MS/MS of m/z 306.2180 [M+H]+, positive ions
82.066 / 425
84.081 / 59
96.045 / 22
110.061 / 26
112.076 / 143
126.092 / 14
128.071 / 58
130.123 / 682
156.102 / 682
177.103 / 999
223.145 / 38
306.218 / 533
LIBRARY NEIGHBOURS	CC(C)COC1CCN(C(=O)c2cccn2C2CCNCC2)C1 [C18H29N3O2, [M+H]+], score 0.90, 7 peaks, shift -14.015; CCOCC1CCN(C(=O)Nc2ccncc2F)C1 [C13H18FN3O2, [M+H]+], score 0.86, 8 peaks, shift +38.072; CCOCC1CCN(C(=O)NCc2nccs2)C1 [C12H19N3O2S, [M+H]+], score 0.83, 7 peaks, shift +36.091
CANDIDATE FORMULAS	C10H27N9S (-0.9 ppm), C17H27N3O2 (+1.3 ppm), C10H24FN9O (+6.4 ppm); 9 CHNOPSFCl formulas within 10 ppm
FORMULA	C17H27N3O2
DIAGNOSTIC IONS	84.081 = tetrahydropyridinium (piperidine type)
SMILES	c1ccn(C2CCNCC2)c1C(=O)N1CCC(COCC)C1
INSTRUMENT	Bruker timsTOF Pro 2
COLLISION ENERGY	20 eV
CCS	176.2
